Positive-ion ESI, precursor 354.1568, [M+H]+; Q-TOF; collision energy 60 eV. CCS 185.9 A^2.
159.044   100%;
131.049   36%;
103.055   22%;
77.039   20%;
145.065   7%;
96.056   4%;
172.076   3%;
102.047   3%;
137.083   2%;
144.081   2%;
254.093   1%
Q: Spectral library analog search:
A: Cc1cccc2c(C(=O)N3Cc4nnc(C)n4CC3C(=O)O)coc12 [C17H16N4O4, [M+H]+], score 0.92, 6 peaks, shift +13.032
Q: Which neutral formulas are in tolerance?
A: C18H19N5O3 (+2.1 ppm), C15H26ClF2N3S (-2.5 ppm), C14H27NO7S (-3.7 ppm), C13H19F4N5O2 (+5.8 ppm); 50 CHNOPSFCl formulas within 10 ppm
Q: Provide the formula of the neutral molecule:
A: C18H19N5O3
Q: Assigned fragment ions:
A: 159.044 C10H7O2+, 131.049 C9H7O+, 103.055 C8H7+
Q: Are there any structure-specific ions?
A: 77.039 = phenyl
Q: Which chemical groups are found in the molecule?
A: amide; benzene ring; furan
Q: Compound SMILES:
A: CNC(=O)C1Cn2c(C)nnc2CN1C(=O)c1coc2c(C)cccc12
